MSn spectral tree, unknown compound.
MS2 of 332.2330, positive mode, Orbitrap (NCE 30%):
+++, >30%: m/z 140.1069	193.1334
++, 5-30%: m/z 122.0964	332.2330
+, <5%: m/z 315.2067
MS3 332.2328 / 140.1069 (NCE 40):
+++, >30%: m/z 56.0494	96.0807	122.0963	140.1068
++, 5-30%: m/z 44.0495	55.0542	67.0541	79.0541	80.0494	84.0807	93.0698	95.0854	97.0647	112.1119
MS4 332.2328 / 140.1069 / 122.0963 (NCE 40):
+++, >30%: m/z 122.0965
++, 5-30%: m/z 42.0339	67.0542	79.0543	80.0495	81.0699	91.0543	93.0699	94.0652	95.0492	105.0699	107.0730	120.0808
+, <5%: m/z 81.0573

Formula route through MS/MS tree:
C19H30N3O2+, minus C11H16N2O gives C8H14NO+, minus H2O gives C8H12N+
Question: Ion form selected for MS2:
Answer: [M+H]+
Question: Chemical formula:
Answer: C19H29N3O2
Question: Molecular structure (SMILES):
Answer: COc1cccc(N2CCN(C(=O)CCC3CCNCC3)CC2)c1
